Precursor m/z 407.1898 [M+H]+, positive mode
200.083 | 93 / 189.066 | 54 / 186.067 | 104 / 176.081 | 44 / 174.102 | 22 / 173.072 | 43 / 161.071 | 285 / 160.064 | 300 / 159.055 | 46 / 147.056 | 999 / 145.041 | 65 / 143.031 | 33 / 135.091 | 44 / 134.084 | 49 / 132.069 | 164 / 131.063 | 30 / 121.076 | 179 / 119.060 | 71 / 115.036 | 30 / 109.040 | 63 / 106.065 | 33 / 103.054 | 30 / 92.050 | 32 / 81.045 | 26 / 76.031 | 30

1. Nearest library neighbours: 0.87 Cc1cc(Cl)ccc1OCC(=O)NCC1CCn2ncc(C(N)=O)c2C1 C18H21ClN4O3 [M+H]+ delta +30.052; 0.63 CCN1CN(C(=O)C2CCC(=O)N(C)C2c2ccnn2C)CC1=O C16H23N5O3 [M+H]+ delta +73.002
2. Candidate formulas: C20H24F2N4O3 (+2.2 ppm), C28H23FN2 (-4.9 ppm), C17H34ClF2O4P (-6.4 ppm), C12H32ClFN8S2 (-9.5 ppm); 128 CHNOPSFCl formulas within 10 ppm
3. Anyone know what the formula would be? C20H24F2N4O3
4. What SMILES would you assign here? CC(C)NC(=O)c1cnn2c1CC(CNC(=O)COc1ccc(F)cc1F)CC2
5. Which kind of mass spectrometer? Bruker timsTOF Pro 2
6. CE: 60 eV
7. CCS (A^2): 199.4
